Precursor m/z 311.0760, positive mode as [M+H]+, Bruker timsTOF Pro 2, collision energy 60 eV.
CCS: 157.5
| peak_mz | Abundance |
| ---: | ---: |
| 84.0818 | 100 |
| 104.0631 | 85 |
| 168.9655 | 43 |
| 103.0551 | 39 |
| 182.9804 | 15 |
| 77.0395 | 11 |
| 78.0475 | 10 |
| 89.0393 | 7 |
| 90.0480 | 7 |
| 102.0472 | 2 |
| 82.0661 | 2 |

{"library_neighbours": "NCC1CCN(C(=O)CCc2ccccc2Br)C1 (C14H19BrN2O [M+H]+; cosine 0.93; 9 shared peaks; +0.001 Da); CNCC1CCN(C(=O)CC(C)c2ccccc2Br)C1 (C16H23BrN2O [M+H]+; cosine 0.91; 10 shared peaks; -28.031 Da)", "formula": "C14H19BrN2O", "diagnostic_ions": "84.0818 = tetrahydropyridinium (piperidine type), 77.0395 = phenyl", "rdbe": "6", "smiles": "NC1CCCN(C(=O)CCc2ccccc2Br)C1"}
